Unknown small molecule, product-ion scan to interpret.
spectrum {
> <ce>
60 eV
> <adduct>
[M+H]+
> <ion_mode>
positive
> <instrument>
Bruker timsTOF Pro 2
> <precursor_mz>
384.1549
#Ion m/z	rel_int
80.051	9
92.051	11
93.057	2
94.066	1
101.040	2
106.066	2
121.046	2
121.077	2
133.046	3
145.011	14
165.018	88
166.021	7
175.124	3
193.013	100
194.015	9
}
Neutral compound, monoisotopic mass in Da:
383.1468
Which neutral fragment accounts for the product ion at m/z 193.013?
C11H17N3
Which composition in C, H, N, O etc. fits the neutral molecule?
C21H22FN3OS
Rings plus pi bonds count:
12
What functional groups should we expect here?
amide, tertiary amine, benzene ring, pyridine, piperidine, thiophene, aryl fluoride
Elucidated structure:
Cc1c(C(=O)NC2CCN(Cc3ccncc3)CC2)sc2cccc(F)c12
